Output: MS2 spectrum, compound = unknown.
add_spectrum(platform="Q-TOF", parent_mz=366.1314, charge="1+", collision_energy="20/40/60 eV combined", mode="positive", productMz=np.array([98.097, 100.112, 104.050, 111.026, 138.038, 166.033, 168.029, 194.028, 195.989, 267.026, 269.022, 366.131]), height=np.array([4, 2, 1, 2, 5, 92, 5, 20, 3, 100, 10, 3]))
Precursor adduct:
[M+H]+
Molecular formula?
C17H23N3O2S2
Structure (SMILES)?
c12nc(SCC(=O)N3CCCCCC3)n(C)c(=O)c1c(C)c(C)s2
